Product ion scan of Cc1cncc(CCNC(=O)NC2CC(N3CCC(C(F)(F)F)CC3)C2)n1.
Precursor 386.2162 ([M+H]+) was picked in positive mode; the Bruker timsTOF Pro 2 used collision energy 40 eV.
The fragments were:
s, > 30 % | 121.077, 164.083, 206.116, 249.122
m, 5–30 % | 109.077, 138.103
w, ≤ 5 % | 152.069, 154.084
CCS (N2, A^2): 189.6
